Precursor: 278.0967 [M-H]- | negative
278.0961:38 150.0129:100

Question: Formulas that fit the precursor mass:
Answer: C13H17N3O2S (-0.6 ppm), C12H19ClFNO3 (+0.8 ppm), C10H18FN3O3S (-4.7 ppm), C10H19Cl2N5 (+8.0 ppm), C10H16ClF2N5 (-8.1 ppm); 25 CHNOPSFCl formulas within 10 ppm
Question: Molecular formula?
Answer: C13H17N3O2S
Question: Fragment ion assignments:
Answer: 150.0129 C6H4N3S-
Question: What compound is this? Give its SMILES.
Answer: CCC(CC)(CNc1ncnc2ccsc12)C(=O)O
Question: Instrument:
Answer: Bruker timsTOF Pro 2
Question: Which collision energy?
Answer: 20 eV
Question: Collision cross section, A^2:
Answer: 165.3
